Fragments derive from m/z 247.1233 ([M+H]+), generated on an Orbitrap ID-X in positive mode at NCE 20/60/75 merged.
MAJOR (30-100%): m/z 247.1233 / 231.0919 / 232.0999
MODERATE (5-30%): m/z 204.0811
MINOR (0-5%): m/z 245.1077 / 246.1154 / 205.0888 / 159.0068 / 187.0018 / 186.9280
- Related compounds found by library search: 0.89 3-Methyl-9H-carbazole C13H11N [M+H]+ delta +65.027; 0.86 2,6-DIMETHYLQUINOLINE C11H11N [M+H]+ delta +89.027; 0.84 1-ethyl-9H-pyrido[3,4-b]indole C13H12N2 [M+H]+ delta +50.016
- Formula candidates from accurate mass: C17H14N2 (+1.3 ppm), C9H15F5N2 (+2.0 ppm), C7H12F2N8 (+2.9 ppm), C14H15FN2O (-3.3 ppm), C6H17ClF2N6 (-4.5 ppm); 6 CHNOPSFCl formulas within 5 ppm
- State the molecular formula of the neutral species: C17H14N2
- Degrees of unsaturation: 12
